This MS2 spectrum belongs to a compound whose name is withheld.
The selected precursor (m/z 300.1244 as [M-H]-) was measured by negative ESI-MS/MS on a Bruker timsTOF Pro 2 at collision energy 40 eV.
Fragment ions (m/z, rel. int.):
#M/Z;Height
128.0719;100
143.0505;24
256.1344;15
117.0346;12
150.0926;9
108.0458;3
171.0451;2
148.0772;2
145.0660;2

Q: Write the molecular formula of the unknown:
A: C17H19NO4
Q: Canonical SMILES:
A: O=C(O)C1CCCCN1C(=O)CCc1cc2ccccc2o1
